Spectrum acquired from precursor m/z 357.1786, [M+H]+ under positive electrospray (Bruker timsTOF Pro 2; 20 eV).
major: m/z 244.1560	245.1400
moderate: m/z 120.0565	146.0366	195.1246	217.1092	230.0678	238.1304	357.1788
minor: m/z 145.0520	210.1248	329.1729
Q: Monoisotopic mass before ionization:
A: 356.1709
Q: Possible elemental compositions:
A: C16H20N8O2 (+1.1 ppm), C15H25ClN6O2 (-4.0 ppm), C20H24N2O4 (-6.4 ppm), C18H29ClN2OS (+6.8 ppm), C17H25FN2O5 (-9.6 ppm); 57 CHNOPSFCl formulas within 10 ppm
Q: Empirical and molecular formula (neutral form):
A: C16H20N8O2
Q: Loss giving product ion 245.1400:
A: C3H4N4O
Q: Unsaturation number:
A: 11
Q: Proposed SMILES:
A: CC(C)C(CCNC(=O)c1c[nH]nn1)NC(=O)c1cnc2cccnn12
